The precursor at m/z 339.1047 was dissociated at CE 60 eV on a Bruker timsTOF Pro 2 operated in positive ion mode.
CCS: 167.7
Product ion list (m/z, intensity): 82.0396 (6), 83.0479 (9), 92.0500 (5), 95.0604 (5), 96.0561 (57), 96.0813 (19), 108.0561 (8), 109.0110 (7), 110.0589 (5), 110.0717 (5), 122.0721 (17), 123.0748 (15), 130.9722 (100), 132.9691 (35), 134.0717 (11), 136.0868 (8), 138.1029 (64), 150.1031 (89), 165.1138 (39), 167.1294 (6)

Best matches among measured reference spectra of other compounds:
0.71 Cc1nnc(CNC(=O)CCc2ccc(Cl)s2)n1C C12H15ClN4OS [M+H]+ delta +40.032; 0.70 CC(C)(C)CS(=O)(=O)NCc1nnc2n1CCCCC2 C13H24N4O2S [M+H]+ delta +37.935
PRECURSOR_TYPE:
[M+H]+
Q: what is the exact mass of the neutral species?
338.0968
Formulas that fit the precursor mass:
C15H19ClN4OS (+1.8 ppm), C14H24Cl2N2OS (-3.6 ppm), C15H24ClFOS2 (+9.8 ppm); 90 CHNOPSFCl formulas within 10 ppm
MolecularFormula:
C15H19ClN4OS
Structure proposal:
C1CCCCn2c1nnc2CNC(=O)CCc1ccc(Cl)s1
